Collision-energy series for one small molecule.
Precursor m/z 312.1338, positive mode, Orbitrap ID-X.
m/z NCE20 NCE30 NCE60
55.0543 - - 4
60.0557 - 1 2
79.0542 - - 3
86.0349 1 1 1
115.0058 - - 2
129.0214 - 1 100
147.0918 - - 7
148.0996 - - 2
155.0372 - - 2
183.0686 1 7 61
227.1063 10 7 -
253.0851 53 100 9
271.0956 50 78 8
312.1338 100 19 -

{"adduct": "[M+H]+", "fragments": "271.0956 C9H14ClN7O+; 253.0851 C11H14ClN4O+", "formula": "C12H18ClN7O", "class": "Pyrazines", "name": "n,n-hexamethyleneamiloride", "smiles": "NC(N)=NC(=O)c1nc(Cl)c(N2CCCCCC2)nc1N"}
